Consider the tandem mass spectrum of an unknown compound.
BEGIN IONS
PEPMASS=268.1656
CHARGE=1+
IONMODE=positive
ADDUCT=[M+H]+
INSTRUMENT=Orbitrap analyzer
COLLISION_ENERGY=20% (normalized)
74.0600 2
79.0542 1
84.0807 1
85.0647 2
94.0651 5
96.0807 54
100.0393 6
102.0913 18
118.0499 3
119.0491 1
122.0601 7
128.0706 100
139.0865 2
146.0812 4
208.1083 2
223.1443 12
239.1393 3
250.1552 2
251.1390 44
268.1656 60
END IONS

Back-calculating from [M+H]+, 268.1656 - 1.0073 yields a neutral mass of 267.1583 Da.
Within 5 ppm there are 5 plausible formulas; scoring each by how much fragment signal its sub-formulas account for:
C13H21N3O3 +0.1 ppm, 100%
C11H23F2N3S +0.9 ppm, 38%
C8H22ClN7O +3.3 ppm, 9%
C7H22N7O2P +4.0 ppm, 69%
C10H22FN3O4 -4.2 ppm, 11%
Fragment-based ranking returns C13H21N3O3; error = +0.1 ppm, RDBE = 5.
Fragment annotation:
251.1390 C13H19N2O3+, loss of ammonia (H3N)
239.1393 C12H19N2O3+, loss of CH3N
223.1443 C12H19N2O2+, loss of formamide (or NH3 + CO) (CH3NO)
128.0706 C6H10NO2+, loss of C7H12N2O
122.0601 C7H8NO+, loss of C6H14N2O2
102.0913 C5H12NO+, loss of C8H10N2O2
100.0393 C4H6NO2+, loss of C9H16N2O
96.0807 C6H10N+, loss of C7H12N2O3
94.0651 C6H8N+, loss of C7H14N2O3
Output: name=1-{7-amino-5-azaspiro[2.4]heptan-5-yl}-2-[(3R)-3-methoxypyrrolidin-1-yl]ethane-1,2-dione; formula=C13H21N3O3; smiles=COC1CCN(C(=O)C(=O)N2CC(N)C3(CC3)C2)C1
